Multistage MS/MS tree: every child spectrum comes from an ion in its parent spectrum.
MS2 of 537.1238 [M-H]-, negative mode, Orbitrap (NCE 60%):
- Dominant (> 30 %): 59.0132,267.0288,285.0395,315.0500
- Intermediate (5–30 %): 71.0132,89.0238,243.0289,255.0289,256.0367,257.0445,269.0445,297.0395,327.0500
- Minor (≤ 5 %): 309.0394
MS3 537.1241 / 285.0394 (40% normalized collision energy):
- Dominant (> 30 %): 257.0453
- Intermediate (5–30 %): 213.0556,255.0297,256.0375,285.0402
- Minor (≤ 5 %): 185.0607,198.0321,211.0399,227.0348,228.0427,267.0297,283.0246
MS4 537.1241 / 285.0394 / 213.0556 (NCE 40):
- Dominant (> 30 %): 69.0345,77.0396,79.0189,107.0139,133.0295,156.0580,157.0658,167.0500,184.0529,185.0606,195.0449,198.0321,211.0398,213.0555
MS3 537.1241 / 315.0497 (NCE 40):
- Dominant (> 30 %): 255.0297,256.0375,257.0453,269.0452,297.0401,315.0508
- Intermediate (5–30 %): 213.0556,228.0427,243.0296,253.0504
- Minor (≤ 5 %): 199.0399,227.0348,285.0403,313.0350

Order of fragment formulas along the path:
C24H25O14-, minus C9H16O8 gives C15H9O6-, minus C2O3 gives C13H9O3-
C24H25O14-, minus C8H14O7 gives C16H11O7-
Elemental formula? C24H26O14
Please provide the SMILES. O=c1c2cc(O)ccc2oc2cc(O)c(C3OC(CO)C(O)C(O)C3OC3OCC(O)(CO)C3O)c(O)c12
What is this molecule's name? Sibiricaxanthone B
